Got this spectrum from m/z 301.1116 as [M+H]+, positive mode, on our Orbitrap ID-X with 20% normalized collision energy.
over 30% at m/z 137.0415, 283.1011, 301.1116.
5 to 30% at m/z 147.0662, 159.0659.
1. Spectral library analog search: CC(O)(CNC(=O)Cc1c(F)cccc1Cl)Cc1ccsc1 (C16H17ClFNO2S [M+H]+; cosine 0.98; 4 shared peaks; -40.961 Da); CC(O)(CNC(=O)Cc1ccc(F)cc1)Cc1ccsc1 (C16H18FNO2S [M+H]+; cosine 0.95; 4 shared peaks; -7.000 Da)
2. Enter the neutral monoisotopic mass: 300.1045
3. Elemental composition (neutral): C15H16N4OS
4. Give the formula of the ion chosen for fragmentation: C15H17N4OS+
5. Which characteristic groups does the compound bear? alcohol; pyridine; thiophene; pyrimidine
6. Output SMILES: CC(O)(CNc1ncnc2cnccc12)Cc1ccsc1
